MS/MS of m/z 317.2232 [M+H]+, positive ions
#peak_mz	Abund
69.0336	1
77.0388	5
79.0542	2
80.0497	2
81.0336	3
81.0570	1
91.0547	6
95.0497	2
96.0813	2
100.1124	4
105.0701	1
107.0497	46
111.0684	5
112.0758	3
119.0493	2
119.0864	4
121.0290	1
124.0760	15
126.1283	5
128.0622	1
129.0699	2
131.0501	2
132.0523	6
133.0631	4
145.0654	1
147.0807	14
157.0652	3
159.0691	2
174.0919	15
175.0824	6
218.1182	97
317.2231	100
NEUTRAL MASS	316.2151
CANDIDATE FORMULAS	C19H28N2O2 (+2.7 ppm), C12H25FN8O (+7.6 ppm), C14H26F2N6 (-8.8 ppm); 12 CHNOPSFCl formulas within 10 ppm
FORMULA	C19H28N2O2
FRAGMENTS	218.1182 C13H16NO2+; 174.0919 C11H12NO+; 147.0807 C10H11O+; 124.0760 C7H10NO+; 107.0497 C7H7O+
DIAGNOSTIC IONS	107.0497 = hydroxybenzyl; 91.0547 = benzyl/tropylium; 77.0388 = phenyl
SMILES	C1(C)CCCN(CCNC(=O)C2(Cc3ccc(O)cc3)CC2)C1
NAME	1-[(4-hydroxyphenyl)methyl]-N-[2-(3-methylpiperidin-1-yl)ethyl]cyclopropane-1-carboxamide
INSTRUMENT	Bruker timsTOF Pro 2
COLLISION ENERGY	20/40/60 eV combined
CCS	179.2
